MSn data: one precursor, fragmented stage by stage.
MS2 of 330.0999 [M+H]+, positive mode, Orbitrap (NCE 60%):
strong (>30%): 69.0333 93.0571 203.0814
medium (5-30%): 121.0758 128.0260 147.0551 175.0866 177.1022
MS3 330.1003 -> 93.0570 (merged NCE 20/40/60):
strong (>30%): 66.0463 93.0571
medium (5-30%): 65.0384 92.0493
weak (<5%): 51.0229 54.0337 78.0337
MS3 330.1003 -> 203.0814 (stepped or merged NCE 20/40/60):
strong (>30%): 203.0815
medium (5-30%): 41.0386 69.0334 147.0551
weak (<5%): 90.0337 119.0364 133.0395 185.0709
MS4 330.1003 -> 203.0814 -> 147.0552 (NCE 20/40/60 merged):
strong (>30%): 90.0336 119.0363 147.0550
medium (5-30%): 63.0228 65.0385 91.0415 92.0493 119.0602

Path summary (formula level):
C17H17ClN3O2+ -(C11H10ClN2O2)-> C6H7N+
C17H17ClN3O2+ -(C6H6ClN)-> C11H11N2O2+ -(C3H4O)-> C8H7N2O+
- Formula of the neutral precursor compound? C17H16ClN3O2
- Identified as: 1-(4-chlorophenyl)-3-[4-(2-oxopyrrolidin-1-yl)phenyl]urea
- Putative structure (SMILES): O=C(Nc1ccc(Cl)cc1)Nc1ccc(N2CCCC2=O)cc1
